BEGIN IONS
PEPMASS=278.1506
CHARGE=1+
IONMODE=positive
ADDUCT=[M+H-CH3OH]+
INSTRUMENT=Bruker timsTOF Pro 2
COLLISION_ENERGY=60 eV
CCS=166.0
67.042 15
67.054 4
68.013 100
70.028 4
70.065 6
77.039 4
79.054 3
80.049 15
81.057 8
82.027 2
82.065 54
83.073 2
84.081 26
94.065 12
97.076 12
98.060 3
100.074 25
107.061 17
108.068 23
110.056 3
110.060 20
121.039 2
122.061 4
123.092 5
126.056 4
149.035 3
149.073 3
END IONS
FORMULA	C15H23N3O4
FRAGMENTS	84.081 C5H10N+; 82.065 C5H8N+; 68.013 C3H2NO+
DIAGNOSTIC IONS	70.065 = pyrrolinium (proline/pyrrolidine immonium)
SMILES	CNC(=O)C1(COC)CCCN1C(=O)c1cc(C(C)C)no1
NAME	2-(methoxymethyl)-N-methyl-1-[3-(propan-2-yl)-1,2-oxazole-5-carbonyl]pyrrolidine-2-carboxamide
